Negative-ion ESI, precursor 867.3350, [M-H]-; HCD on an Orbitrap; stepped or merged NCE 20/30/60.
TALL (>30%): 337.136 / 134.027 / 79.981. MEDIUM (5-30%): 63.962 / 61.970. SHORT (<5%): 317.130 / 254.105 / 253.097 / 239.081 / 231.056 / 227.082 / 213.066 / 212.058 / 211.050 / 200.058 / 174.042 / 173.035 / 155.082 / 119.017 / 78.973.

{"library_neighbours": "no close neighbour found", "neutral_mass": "868.3453", "formula": "C40H52F4N6O9S", "smiles": "C1(NC(=O)C2C(CC)C3CN2C(=O)C(C(C)(C)C)NC(=O)OC2CC2CCCCC(F)(F)c2nc4ccc(OC)cc4nc2O3)(C(=O)NS(=O)(=O)C2(C)CC2)CC1C(F)F", "name": "Voxilaprevir"}
